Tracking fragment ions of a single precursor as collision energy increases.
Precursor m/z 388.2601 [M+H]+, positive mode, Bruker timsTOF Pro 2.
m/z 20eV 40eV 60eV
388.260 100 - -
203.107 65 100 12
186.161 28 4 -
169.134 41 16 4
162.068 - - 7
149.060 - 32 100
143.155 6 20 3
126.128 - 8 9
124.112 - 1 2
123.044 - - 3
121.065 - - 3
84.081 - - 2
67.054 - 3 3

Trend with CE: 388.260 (C22H34N3O3+) dominant early, 149.060 (C9H9O2+) dominant late.
- Top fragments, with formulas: 203.107 C13H15O2+; 186.161 C9H20N3O+; 169.134 C9H17N2O+; 149.060 C9H9O2+; 143.155 C8H19N2+
- What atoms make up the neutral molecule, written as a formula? C22H33N3O3
- SMILES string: CCCN1CCC(CNC(=O)NC2(c3ccc4c(c3)OCCO4)CCCC2)C1
- Name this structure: 1-[1-(2,3-dihydro-1,4-benzodioxin-6-yl)cyclopentyl]-3-[(1-propylpyrrolidin-3-yl)methyl]urea
